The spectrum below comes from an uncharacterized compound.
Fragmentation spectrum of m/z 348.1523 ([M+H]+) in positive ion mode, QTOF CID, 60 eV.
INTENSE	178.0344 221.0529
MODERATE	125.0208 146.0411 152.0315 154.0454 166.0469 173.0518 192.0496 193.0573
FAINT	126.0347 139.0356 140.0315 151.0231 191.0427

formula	C18H19F2N3O2
groups	amide; alcohol; benzene ring; piperidine; pyrrolidine; pyrazole; aryl fluoride
smiles	Cc1cc(C(=O)N2C3CCC2CC(O)C3)nn1-c1ccc(F)cc1F
name	8-[1-(2,4-difluorophenyl)-5-methyl-1H-pyrazole-3-carbonyl]-8-azabicyclo[3.2.1]octan-3-ol
